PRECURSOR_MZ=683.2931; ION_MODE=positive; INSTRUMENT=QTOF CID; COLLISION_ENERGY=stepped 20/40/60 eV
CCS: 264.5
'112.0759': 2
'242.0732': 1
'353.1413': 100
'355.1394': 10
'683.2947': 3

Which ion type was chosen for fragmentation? [2M+Na]+. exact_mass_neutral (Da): 330.1514. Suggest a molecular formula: C17H22N4OS. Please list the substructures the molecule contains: lactam; thioether; benzene ring. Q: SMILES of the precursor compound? CCn1c(SCN2CCCCC2=O)nnc1-c1ccccc1C.
